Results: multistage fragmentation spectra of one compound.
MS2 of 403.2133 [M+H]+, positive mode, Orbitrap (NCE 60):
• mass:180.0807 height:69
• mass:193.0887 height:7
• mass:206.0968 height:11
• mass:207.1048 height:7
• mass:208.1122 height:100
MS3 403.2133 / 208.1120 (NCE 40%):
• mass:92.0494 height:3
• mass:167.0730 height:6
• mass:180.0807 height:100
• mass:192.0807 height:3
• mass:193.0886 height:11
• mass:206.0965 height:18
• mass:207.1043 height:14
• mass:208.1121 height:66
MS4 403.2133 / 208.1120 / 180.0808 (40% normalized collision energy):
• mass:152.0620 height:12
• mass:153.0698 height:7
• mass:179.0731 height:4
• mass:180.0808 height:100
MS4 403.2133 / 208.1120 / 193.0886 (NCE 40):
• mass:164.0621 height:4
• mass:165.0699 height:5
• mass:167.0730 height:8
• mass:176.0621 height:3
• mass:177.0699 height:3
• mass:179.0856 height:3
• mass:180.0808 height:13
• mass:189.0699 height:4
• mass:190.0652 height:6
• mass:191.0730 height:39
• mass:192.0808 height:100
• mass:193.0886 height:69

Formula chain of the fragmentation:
C24H27N4O2+, minus C9H13N3O2 gives C15H14N+, minus C2H4 gives C13H10N+
C24H27N4O2+, minus C9H13N3O2 gives C15H14N+, minus CH3 gives C14H11N+
What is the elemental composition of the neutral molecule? C24H26N4O2
2D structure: CCN(C(=O)c1cc2n(n1)CCCO2)C(c1cccnc1)c1ccc2c(c1)CCC2
